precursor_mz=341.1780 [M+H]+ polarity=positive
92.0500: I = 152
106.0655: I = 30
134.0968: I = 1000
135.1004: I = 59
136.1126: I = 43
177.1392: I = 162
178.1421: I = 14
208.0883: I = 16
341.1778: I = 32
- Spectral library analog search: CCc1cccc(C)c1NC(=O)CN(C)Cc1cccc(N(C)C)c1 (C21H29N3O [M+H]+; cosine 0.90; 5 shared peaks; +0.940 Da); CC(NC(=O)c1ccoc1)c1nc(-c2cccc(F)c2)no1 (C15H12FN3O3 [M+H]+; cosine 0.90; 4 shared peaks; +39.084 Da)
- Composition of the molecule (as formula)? C19H21FN4O
- Substructures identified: tertiary amine; benzene ring; pyridine; aryl fluoride
- Putative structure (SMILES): CC(C)C(c1cccnc1)N(C)Cc1nc(-c2ccc(F)cc2)no1
- Instrument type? Bruker timsTOF Pro 2
- Energy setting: 20 eV
- Collision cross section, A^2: 177.5
